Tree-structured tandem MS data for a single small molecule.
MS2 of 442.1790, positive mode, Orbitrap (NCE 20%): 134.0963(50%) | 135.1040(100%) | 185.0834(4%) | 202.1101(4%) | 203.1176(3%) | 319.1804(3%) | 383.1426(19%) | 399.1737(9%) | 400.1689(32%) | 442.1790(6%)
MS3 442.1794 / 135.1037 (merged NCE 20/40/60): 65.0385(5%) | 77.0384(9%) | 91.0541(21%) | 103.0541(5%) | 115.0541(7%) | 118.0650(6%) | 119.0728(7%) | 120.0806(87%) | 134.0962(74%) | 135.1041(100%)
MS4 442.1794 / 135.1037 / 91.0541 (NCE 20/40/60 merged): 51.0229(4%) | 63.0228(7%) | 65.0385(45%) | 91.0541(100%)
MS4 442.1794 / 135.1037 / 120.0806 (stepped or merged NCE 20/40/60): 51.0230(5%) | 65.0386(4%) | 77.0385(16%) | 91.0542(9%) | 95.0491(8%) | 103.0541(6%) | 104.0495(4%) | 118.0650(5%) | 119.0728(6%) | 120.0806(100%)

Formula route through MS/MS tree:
C23H28N3O4S+, minus C14H15N2O4S gives C9H13N+, minus C2H6N gives C7H7+
C23H28N3O4S+, minus C14H15N2O4S gives C9H13N+, minus CH3 gives C8H10N+
1. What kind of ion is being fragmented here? [M+H]+
2. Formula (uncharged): C23H27N3O4S
3. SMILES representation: CCc1noc(NC(C)=O)c1-c1ccc(C)c(S(=O)(=O)Nc2c(C)cc(C)cc2C)c1
4. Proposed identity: N-(3-ETHYL-4-{4-METHYL-3-[(2,4,6-TRIMETHYLPHENYL)SULFAMOYL]PHENYL}-1,2-OXAZOL-5-YL)ACETAMIDE
